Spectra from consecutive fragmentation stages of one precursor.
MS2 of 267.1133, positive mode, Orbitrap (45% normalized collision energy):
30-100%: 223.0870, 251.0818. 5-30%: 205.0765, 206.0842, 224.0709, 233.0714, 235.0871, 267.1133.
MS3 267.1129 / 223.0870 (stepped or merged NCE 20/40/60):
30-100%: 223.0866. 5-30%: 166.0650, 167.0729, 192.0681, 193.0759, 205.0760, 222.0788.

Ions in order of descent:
C16H15N2O2+, minus C2H4O gives C14H11N2O+
- By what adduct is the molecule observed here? [M+H]+
- Formula: C16H14N2O2
- Molecular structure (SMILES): COc1ccc(C=C(C#N)c2cccnc2)cc1OC
